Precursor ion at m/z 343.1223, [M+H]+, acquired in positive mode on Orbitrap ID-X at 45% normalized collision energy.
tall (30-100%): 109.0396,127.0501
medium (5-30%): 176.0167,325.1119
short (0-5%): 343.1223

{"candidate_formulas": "C17H18N4O2S (-0.1 ppm), C12H19ClN8S (+2.4 ppm), C14H24F2O3S2 (+4.5 ppm); 38 CHNOPSFCl formulas within 5 ppm", "formula": "C17H18N4O2S", "fragments": "325.1119 C17H17N4OS+; 176.0167 C9H6NOS+; 109.0396 C5H5N2O+", "smiles": "CCCOc1ccc(-c2csc(NC(=O)c3ccn(C)n3)n2)cc1"}
